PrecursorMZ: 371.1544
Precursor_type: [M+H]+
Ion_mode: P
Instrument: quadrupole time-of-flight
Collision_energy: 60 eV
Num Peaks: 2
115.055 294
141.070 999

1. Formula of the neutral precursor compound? C19H22N4O2S
2. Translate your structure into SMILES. Cn1cnc(S(=O)(=O)N2CCN(Cc3cccc4ccccc34)CC2)c1
3. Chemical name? 1-[(1-methyl-1H-imidazol-4-yl)sulfonyl]-4-[(naphthalen-1-yl)methyl]piperazine
